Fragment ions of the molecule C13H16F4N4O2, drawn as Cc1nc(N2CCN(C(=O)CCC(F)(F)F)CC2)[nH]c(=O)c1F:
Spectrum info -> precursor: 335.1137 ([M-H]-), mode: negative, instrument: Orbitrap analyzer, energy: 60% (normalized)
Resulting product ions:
41.9981 26 CNO-
52.0187 5 C3H2N-
67.0296 32
80.0136 13
100.0199 89 C4H3FNO-
120.0261 26
141.0461 3
142.0416 16
166.0414 8
168.0572 100
182.0731 2 C8H9FN3O-
185.0836 2 C10H9N4-
194.0726 15
211.0993 53
